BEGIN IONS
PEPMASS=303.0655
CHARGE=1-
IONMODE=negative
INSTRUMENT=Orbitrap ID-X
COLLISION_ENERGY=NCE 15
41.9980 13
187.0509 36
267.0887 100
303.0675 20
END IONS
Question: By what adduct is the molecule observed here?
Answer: [M+Cl]-
Question: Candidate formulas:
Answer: C14H12N4O2 (+0.3 ppm), C10H17FO7 (+1.0 ppm), C9H13ClN8 (+3.5 ppm); 10 CHNOPSFCl formulas within 5 ppm
Question: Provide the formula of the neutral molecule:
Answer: C14H12N4O2
Question: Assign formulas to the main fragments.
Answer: 267.0887 C14H11N4O2-; 187.0509 C10H7N2O2-; 41.9980 CNO-
Question: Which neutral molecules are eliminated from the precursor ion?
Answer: ClH (hydrogen chloride) to 267.0887
Question: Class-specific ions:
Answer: 41.9980 = cyanate
Question: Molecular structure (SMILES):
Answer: O=C(NCc1cnc[nH]1)c1cc(-c2ccccc2)no1
